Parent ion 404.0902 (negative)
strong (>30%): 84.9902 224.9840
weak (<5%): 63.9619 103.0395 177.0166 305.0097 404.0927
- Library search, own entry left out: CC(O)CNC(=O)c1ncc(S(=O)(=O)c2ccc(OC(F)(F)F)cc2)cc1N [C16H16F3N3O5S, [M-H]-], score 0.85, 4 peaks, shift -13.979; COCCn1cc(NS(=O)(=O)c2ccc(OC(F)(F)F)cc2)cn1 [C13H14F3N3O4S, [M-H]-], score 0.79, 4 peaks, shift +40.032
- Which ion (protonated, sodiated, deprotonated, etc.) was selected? [M-H]-
- Empirical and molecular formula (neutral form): C16H18F3N3O4S
- Note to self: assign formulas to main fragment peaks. 224.9840 C7H4F3O3S-; 84.9902 CF3O-; 63.9619 O2S-
- What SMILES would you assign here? O1CCCCC1Cn1cc(NS(=O)(=O)c2ccc(OC(F)(F)F)cc2)cn1
- Instrument: Orbitrap ID-X
- CE: NCE 60
